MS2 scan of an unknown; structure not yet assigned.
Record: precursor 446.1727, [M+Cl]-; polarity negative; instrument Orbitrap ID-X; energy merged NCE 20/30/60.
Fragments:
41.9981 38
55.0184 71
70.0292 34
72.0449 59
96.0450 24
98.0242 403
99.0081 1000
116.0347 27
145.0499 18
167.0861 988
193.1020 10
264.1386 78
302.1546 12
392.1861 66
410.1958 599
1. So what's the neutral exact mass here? 411.2046
2. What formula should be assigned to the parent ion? C24H29ClNO5-
3. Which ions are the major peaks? 410.1958 C24H28NO5-; 167.0861 C13H11-; 99.0081 C4H3O3-
4. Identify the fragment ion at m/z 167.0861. C13H11-
5. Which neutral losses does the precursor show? ClH (hydrogen chloride) to 410.1958
6. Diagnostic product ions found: 41.9981 = cyanate
7. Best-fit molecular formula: C24H29NO5
8. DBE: 11
9. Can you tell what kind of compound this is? Benzene and substituted derivatives / Biphenyls and derivatives
10. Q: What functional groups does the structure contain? carboxylic acid; ester; amide; benzene ring
11. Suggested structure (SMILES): C(Cc1ccc(-c2ccccc2)cc1)(CC(C)C(=O)OCC)NC(=O)CCC(=O)O
12. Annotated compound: Sacubitril
